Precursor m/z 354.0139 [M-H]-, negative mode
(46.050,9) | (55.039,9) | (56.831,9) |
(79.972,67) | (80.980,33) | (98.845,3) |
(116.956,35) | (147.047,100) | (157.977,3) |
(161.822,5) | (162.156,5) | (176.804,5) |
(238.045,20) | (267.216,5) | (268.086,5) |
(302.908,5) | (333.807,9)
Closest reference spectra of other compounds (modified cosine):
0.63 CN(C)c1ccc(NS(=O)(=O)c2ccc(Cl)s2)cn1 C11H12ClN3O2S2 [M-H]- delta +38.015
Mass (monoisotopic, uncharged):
355.0216
Formulas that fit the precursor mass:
C10H4F3N9OS (0.0 ppm), C14H14ClN3O2S2 (-1.2 ppm), C8H12F3NO9S (+7.6 ppm); 134 CHNOPSFCl formulas within 10 ppm
Give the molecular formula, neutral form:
C14H14ClN3O2S2
What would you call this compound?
5-chloro-N-[2-(1-methyl-1H-indazol-3-yl)ethyl]thiophene-2-sulfonamide
Tentative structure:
Cn1nc(CCNS(=O)(=O)c2ccc(Cl)s2)c2ccccc21
Instrument:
Bruker timsTOF Pro 2
Which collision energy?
40 eV
CCS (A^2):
188.1
